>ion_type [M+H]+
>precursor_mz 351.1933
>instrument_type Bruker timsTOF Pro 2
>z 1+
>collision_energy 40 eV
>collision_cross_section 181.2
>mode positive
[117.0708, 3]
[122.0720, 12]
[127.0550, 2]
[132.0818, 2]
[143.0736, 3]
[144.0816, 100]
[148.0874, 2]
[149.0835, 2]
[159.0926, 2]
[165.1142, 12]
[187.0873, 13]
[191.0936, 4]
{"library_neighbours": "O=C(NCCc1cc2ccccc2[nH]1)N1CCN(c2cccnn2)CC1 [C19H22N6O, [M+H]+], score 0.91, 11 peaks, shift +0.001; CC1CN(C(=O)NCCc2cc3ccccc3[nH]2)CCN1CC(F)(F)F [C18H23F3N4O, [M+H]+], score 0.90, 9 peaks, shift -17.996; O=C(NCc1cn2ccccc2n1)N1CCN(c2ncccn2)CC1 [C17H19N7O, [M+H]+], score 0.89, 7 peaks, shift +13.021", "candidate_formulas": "C13H27ClF4N4 (0.0 ppm), C19H22N6O (+1.5 ppm), C13H24F2N6O3 (-5.1 ppm), C15H27F5O3 (-5.7 ppm); 43 CHNOPSFCl formulas within 10 ppm", "formula": "C19H22N6O", "fragments": "187.0873 C11H11N2O+, 165.1142 C8H13N4+, 144.0816 C10H10N+", "smiles": "O=C(NCCc1cc2ccccc2[nH]1)N1CCN(c2cnccn2)CC1"}
